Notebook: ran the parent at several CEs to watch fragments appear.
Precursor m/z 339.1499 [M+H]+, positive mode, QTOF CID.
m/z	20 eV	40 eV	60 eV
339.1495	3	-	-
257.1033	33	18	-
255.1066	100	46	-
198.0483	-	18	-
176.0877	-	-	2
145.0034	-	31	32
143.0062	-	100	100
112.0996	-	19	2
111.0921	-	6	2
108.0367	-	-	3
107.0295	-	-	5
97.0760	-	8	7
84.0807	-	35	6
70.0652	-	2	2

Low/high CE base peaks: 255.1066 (C13H17ClFN2+) / 143.0062 (C7H5ClF+).
Question: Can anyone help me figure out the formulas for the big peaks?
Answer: 255.1066 C13H17ClFN2+, 198.0483 C10H10ClFN+, 143.0062 C7H5ClF+, 112.0996 C6H12N2+, 84.0807 C5H10N+
Question: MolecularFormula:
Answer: C15H20ClFN6
Question: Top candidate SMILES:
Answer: CC(c1nnnn1C)N1CCN(Cc2ccc(F)cc2Cl)CC1
